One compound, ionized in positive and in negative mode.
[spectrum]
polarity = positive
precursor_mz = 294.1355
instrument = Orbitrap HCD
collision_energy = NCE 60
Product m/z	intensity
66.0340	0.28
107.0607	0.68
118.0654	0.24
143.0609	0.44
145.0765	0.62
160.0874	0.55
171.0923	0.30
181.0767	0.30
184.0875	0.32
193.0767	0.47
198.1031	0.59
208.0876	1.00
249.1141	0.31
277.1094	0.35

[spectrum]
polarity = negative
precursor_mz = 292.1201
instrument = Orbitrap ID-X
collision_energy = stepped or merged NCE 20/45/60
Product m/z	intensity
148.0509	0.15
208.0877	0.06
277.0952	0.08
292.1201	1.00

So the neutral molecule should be 293.1282 from 294.1355 as [M+H]+, 293.1274 from 292.1201 as [M-H]-.
1. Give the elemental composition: C16H15N5O
2. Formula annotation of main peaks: from the [M+H]+ precursor, 277.1094 C16H13N4O+; 160.0874 C9H10N3+; 145.0765 C9H9N2+; 143.0609 C9H7N2+; 107.0607 C6H7N2+
3. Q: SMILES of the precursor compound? n1cnc(N2Cc3nc(C)[nH]c(=O)c3C2)c2cc(C)ccc12
